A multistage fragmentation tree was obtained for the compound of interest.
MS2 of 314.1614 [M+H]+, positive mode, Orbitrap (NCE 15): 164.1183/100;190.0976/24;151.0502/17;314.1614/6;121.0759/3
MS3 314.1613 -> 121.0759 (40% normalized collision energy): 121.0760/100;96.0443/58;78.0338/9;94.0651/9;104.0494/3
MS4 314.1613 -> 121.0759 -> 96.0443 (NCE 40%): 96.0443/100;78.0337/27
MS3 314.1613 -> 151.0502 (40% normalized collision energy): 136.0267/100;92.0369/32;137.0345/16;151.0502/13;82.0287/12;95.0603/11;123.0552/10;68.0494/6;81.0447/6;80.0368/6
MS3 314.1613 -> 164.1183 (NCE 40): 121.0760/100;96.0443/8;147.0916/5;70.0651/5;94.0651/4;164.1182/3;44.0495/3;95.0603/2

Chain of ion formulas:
C16H20N5O2+ -(C9H11N3O2)-> C7H9N2+
C16H20N5O2+ -(C9H13N3)-> C7H7N2O2+
C16H20N5O2+ -(C7H6N2O2)-> C9H14N3+
1. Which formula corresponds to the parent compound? C16H19N5O2
2. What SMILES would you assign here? COc1ncccc1NC(=O)N1CCN(c2ccccn2)CC1
